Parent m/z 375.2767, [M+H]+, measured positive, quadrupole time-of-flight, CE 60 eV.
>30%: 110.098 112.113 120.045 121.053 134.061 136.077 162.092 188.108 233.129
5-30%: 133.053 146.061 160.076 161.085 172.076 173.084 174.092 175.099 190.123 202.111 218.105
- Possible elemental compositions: C19H39N2O3P (-1.1 ppm), C21H34N4O2 (+3.3 ppm), C14H31FN10O (+7.5 ppm); 17 CHNOPSFCl formulas within 10 ppm
- What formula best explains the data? C21H34N4O2
- Peak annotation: 233.129 C13H17N2O2+; 188.108 C12H14NO+; 162.092 C10H12NO+; 136.077 C8H10NO+; 120.045 C7H6NO+
- Identify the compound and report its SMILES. C1(CN(C)C(=O)NCC2CCN(c3ccccc3OC)C2)CCCN(C)C1
